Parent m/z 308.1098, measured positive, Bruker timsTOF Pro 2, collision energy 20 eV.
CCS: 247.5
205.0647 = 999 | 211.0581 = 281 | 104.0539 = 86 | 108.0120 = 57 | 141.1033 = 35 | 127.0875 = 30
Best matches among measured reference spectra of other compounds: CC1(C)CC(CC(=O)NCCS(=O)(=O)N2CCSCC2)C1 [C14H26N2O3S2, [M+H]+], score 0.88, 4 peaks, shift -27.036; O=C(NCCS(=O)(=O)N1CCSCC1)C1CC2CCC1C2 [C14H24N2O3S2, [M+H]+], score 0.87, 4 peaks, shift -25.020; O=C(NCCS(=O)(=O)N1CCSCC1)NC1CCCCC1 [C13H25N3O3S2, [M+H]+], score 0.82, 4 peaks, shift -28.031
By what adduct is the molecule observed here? [M+H]+
Candidate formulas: C11H21N3O3S2 (+0.3 ppm), C11H16ClF2N5O (+4.5 ppm), C12H22NO4PS (+5.9 ppm), C11H15F6NO2 (+5.9 ppm), C10H18ClN5O4 (-7.2 ppm); 42 CHNOPSFCl formulas within 10 ppm
Elemental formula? C11H21N3O3S2
Annotated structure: C=C(C)CNC(=O)NCCS(=O)(=O)N1CCSCC1
